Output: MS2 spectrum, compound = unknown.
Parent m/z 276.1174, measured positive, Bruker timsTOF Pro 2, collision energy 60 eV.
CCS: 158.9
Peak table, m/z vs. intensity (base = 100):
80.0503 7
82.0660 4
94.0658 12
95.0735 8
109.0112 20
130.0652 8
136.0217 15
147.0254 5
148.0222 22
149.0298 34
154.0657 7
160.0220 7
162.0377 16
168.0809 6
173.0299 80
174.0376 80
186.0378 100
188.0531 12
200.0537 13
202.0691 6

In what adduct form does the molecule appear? [M+H]+. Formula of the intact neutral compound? C14H17N3OS. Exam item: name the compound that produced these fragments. 4-(1,3-benzothiazol-2-yl)-N-methylpiperidine-1-carboxamide. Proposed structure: CNC(=O)N1CCC(c2nc3ccccc3s2)CC1.
